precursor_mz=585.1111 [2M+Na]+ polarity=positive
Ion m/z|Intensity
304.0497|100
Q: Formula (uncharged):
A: C12H9F2N3O3
Q: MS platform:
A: Bruker timsTOF Pro 2
Q: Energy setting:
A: 20 eV
Q: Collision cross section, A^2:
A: 223.4
